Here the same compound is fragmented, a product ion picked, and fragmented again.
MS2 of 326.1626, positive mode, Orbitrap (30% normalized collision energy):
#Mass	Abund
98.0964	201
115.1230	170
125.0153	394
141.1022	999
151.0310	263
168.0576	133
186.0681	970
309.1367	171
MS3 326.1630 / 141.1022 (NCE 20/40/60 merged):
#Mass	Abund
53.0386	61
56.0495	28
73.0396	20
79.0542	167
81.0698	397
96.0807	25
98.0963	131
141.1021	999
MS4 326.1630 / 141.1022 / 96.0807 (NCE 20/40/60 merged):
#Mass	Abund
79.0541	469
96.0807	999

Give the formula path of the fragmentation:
C16H25ClN3O2+, minus C9H12ClNO gives C7H13N2O+, minus CH3NO gives C6H10N+
ADDUCT: [M+H]+
FORMULA: C16H24ClN3O2
SMILES: NC1CCCC1CNC(=O)NCC(CO)c1ccc(Cl)cc1
